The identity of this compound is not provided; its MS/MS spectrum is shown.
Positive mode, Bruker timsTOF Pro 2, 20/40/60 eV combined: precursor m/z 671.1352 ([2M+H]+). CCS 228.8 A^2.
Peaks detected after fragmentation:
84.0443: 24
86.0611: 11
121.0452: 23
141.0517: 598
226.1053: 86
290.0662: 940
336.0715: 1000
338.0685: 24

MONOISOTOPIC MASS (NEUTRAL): 335.0639
Best-matching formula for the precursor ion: C26H31F4N2O10S2+
State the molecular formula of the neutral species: C13H15F2NO5S
Unsaturation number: 6
Which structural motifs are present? carboxylic acid; sulfonamide; benzene ring; morpholine; aryl fluoride
Give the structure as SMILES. O=C(O)C1CN(S(=O)(=O)CCc2c(F)cccc2F)CCO1
